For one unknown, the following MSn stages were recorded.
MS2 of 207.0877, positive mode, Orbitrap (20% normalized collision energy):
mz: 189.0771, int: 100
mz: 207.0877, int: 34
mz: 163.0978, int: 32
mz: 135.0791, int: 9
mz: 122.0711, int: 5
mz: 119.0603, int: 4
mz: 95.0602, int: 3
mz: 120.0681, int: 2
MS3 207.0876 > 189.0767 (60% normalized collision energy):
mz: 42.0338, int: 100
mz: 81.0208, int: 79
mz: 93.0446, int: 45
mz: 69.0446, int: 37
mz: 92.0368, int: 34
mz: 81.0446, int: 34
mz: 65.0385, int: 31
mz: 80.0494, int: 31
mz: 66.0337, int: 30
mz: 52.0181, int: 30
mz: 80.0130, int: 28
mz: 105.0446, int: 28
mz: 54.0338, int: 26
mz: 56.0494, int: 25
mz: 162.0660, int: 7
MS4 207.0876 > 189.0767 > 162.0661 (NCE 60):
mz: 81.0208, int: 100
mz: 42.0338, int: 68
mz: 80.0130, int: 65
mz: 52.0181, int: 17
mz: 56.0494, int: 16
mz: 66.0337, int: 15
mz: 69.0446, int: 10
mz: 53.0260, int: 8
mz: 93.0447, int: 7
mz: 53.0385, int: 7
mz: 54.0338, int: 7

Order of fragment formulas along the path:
C9H11N4O2+ -(H2O)-> C9H9N4O+ -(CHN)-> C8H8N3O+
Q: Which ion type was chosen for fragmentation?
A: [M+H]+
Q: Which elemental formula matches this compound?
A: C9H10N4O2
Q: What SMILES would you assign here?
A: c1ccnn1-c1c(C(=O)O)c(C)nn1C
